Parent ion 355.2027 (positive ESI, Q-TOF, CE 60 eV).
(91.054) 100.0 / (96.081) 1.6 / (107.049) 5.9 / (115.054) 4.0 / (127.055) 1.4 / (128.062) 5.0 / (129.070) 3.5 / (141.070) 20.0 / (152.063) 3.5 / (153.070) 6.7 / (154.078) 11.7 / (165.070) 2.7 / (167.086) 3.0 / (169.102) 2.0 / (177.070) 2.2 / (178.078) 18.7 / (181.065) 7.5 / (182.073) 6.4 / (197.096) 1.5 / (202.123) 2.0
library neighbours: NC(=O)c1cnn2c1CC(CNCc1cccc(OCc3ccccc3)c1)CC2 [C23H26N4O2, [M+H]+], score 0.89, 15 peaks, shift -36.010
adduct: [M+H]+
formula: C21H26N2O3
precursor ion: C21H27N2O3+
fragments: 178.078 C14H10+; 141.070 C11H9+; 91.054 C7H7+
name: 2-(1-{[3-(benzyloxy)phenyl]methyl}-3-hydroxypiperidin-3-yl)acetamide
smiles: OC1(CC(N)=O)CCCN(Cc2cccc(OCc3ccccc3)c2)C1
